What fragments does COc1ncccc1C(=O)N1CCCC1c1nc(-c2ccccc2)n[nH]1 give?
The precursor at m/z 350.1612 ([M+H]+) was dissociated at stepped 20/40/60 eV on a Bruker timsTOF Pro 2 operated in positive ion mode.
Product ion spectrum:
# above 30% of base peak
136.040; 350.162
# 5-30%
78.035; 212.119; 198.103; 80.050
# below 5%
108.045; 106.029; 160.088; 229.145; 213.118; 241.109
